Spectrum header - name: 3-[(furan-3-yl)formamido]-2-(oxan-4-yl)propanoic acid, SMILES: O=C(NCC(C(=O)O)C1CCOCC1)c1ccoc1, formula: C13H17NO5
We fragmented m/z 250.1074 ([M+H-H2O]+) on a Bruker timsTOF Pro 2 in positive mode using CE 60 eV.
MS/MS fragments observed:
small peaks: 65.039 [C5H5+]	81.034 [C5H5O+] | mid-size peaks: 67.056 [C5H7+]	77.039 [C6H5+]	79.055 [C6H7+]	91.055 [C7H7+]	95.050 [C6H7O+] | big peaks: 95.014 [C5H3O2+]
CCS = 158.3
